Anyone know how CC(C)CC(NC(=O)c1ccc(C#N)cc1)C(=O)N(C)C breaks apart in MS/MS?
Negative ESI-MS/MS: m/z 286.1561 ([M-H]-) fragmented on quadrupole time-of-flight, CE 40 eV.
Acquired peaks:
mz <- c(102.0351, 113.0262, 140.0373, 141.0456, 181.0760, 197.1085)
intensity <- c(100, 4, 16, 82, 5, 3)
Ion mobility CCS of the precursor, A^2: 174.1
